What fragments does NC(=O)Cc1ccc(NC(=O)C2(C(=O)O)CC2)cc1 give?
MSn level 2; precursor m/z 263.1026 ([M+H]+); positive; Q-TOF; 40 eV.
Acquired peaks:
(106.0658 : 100) "C7H8N+",(132.0447 : 36) "C8H6NO+",(200.0712 : 36) "C12H10NO2+",(95.0134 : 24) "C5H3O2+",(113.0246 : 24) "C5H5O3+",(182.0607 : 12) "C12H8NO+",(151.0871 : 11) "C8H11N2O+",(134.0607 : 10) "C8H8NO+"
